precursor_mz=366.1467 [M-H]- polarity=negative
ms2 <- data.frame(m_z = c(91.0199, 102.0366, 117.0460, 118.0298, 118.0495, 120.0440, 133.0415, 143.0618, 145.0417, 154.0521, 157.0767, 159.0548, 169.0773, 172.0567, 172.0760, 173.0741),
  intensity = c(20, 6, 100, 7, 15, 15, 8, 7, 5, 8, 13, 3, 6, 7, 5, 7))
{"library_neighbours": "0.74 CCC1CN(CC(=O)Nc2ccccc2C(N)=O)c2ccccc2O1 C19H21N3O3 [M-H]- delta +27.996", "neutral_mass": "367.1532", "formula": "C20H21N3O4", "fragments": "173.0741 C10H9N2O-; 169.0773 C11H9N2-; 143.0618 C9H7N2-; 133.0415 C7H5N2O-; 118.0298 C7H4NO-; 117.0460 C7H5N2-; 102.0366 C7H4N-; 91.0199 C6H3O-", "name": "N-[(1,3-dioxaindan-5-yl)methyl]-2-(3-methyl-4-oxo-2,3,4,5-tetrahydro-1H-1,5-benzodiazepin-1-yl)acetamide", "smiles": "c12ccc(CNC(=O)CN3CC(C)C(=O)Nc4ccccc43)cc1OCO2", "instrument": "Bruker timsTOF Pro 2", "collision_energy": "60 eV", "ccs": "188.0"}
